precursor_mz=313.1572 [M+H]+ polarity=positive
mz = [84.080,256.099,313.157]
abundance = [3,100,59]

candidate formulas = C16H17FN6 (+0.2 ppm), C9H25N6O2PS (+0.6 ppm), C17H25ClO3 (+2.2 ppm), C15H21F5O (-4.3 ppm); 19 CHNOPSFCl formulas within 5 ppm
formula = C16H17FN6
smiles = CN1CCN(c2nc(N)c(C#N)c(-c3ccc(F)cc3)n2)CC1
instrument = Orbitrap ID-X
collision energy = NCE 20
